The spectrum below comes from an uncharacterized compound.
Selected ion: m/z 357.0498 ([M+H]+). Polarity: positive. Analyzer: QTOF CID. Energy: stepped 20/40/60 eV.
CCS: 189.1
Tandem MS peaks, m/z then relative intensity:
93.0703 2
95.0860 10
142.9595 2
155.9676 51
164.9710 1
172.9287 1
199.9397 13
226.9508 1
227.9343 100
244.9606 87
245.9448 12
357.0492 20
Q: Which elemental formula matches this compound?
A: C15H17ClN2O2S2
Q: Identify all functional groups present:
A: amide, alcohol, thiophene, thiazole, aryl chloride
Q: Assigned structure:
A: O=C(NC1CCC(CO)CC1)c1csc(-c2ccc(Cl)s2)n1
